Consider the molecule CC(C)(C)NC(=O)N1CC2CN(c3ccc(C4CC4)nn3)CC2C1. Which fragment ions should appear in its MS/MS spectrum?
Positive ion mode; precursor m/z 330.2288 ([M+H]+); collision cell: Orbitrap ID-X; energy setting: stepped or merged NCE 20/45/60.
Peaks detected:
330.229 100 C18H28N5O+
231.161 71 C13H19N4+
257.140 37 C14H17N4O+
274.167 26 C14H20N5O+
186.102 22 C11H12N3+
148.087 14 C8H10N3+
121.076 13 C7H9N2+
198.102 10 C12H12N3+
229.145 10 C13H17N4+
44.049 8 C2H6N+
108.044 8 C6H6NO+
136.075 7 C8H10NO+
162.102 7 C9H12N3+
94.065 6 C6H8N+
82.065 6 C5H8N+
164.118 6 C9H14N3+
